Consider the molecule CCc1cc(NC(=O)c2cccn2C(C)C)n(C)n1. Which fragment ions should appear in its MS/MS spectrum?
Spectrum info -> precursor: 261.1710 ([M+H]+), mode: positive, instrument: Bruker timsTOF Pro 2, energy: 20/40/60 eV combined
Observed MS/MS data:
66.0347;4
94.0294;82
124.0511;11
136.0762;60
152.0824;100
261.1715;46
Collision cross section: 168.8
